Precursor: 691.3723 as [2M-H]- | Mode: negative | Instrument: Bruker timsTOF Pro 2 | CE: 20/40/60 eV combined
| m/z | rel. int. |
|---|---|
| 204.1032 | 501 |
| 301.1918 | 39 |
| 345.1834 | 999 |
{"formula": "C19H26N2O4", "smiles": "O=C(O)c1ccccc1C1CCN(C(=O)NCCC2CCOC2)CC1"}
